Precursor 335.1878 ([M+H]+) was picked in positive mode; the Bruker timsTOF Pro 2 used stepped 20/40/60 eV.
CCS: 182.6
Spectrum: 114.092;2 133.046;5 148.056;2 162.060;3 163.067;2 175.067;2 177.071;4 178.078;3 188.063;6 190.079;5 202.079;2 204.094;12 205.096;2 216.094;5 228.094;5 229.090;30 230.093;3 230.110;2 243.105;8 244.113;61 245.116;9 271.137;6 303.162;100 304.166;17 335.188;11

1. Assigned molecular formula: C17H23FN4O2
2. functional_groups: methoxy; tertiary amine; benzene ring; piperazine; pyrazole; aryl fluoride
3. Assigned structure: C(CN1CCN(c2cc(-c3ccccc3F)n[nH]2)CC1)(OC)OC
